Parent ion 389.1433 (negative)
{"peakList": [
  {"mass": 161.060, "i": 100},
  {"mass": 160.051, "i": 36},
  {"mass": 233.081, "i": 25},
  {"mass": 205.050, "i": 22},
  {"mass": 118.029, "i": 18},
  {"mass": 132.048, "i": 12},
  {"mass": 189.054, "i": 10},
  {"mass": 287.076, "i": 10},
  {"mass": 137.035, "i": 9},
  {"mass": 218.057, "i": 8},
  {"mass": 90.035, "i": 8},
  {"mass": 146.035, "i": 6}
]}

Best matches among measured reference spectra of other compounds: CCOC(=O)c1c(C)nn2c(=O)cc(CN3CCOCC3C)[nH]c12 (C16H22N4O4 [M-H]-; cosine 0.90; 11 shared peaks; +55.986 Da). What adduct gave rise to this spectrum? [M-H]-. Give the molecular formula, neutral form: C19H20F2N4O3. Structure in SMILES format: CCOC(=O)c1c(C)nn2c(=O)cc(CN(CC)c3ccc(F)c(F)c3)[nH]c12. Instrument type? Bruker timsTOF Pro 2. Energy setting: 60 eV. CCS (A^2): 191.3.
